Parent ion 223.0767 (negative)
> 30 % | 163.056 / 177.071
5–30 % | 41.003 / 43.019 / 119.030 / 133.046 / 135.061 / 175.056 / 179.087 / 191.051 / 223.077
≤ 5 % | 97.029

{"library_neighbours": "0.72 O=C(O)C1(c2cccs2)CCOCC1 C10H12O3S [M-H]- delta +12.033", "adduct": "[M-H]-", "formula": "C12H13FO3", "precursor_ion": "C12H12FO3-", "fragments": "177.071 C11H10FO-, 163.056 C10H8FO-, 135.061 C9H8F-, 133.046 C9H6F-, 43.019 C2H3O-", "smiles": "O=C(O)C1(c2ccc(F)cc2)CCOCC1", "instrument": "Orbitrap ID-X, MSn scans merged into one pseudo-MS2", "collision_energy": "merged NCE 15/20/40/60"}
